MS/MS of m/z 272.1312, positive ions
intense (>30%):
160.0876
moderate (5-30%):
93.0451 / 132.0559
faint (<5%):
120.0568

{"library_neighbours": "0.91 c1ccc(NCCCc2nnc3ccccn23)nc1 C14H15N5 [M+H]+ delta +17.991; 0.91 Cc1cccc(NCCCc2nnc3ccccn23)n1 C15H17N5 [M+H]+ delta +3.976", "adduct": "[M+H]+", "neutral_mass": "271.1233", "candidate_formulas": "C14H14FN5 (+2.2 ppm), C8H16F3N5O2 (-6.2 ppm), C13H18FNO4 (+7.1 ppm), C9H17N7OS (+8.8 ppm); 17 CHNOPSFCl formulas within 10 ppm", "formula": "C14H14FN5", "precursor_ion": "C14H15FN5+", "fragments": "160.0876 C9H10N3+; 132.0559 C7H6N3+; 93.0451 C5H5N2+", "groups": "pyridine; aryl fluoride", "smiles": "n1nc2ccccn2c1CCCNc1ncccc1F", "name": "3-fluoro-N-(3-{[1,2,4]triazolo[4,3-a]pyridin-3-yl}propyl)pyridin-2-amine", "instrument": "Bruker timsTOF Pro 2", "collision_energy": "40 eV", "ccs": "154.8"}
